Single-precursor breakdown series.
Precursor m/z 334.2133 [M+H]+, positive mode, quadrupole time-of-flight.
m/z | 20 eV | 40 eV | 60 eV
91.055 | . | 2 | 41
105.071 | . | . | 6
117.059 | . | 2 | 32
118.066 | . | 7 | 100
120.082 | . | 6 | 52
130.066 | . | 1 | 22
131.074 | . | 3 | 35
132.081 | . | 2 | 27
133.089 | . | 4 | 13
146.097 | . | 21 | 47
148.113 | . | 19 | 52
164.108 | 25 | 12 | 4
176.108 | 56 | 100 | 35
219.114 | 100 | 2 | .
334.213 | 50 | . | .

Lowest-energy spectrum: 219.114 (C12H15N2O2+) on top. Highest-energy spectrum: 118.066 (C8H8N+) on top.
Which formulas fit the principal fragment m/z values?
219.114 C12H15N2O2+; 176.108 C11H14NO+; 164.108 C10H14NO+; 148.113 C10H14N+; 146.097 C10H12N+; 133.089 C9H11N+; 132.081 C9H10N+; 131.074 C9H9N+
MolecularFormula:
C18H27N3O3
Canonical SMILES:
N(C(=O)NCc1ccccc1N1CCOCC1)C1CC(OCC)C1
